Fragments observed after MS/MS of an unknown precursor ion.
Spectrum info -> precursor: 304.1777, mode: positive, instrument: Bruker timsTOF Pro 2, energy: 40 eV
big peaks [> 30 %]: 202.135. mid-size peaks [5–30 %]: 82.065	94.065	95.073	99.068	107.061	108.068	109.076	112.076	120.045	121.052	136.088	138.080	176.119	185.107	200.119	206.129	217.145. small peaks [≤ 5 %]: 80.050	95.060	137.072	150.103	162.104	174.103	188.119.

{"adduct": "[M+H]+", "formula": "C15H21N5O2", "groups": "alcohol, tertiary amine, piperidine, pyrimidine", "smiles": "Cc1cnc(CN2CCCC(O)(Cc3nc(C)no3)C2)nc1"}
